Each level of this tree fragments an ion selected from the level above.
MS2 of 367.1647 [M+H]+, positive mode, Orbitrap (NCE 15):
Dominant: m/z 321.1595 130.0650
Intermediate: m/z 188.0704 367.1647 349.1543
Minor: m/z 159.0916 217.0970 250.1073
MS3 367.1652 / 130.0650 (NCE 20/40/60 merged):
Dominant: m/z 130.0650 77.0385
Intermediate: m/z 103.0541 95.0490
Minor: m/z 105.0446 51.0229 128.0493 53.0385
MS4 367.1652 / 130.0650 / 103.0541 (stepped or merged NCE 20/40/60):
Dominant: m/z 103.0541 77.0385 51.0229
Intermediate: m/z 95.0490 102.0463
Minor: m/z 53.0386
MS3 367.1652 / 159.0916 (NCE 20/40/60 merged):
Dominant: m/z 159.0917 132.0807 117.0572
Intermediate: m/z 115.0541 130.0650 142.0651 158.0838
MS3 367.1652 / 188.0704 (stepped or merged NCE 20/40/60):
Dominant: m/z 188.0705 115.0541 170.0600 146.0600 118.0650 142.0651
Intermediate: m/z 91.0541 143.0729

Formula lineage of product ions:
C21H23N2O4+, minus C12H15NO4 gives C9H8N+, minus CHN gives C8H7+
C21H23N2O4+, minus C11H12O4 gives C10H11N2+
C21H23N2O4+, minus C10H13NO2 gives C11H10NO2+
FORMULA: C21H22N2O4
SMILES: Cc1ccc(C)c(OCC(=O)NC(Cc2c[nH]c3ccccc23)C(=O)O)c1
NAME: 2-[2-(2,5-dimethylphenoxy)acetamido]-3-(1H-indol-3-yl)propanoicacid
